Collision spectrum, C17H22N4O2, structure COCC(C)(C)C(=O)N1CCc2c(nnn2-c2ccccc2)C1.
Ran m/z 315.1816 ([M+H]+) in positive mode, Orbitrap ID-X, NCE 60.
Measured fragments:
[55.054, 100] [87.081, 48]
[156.081, 19]
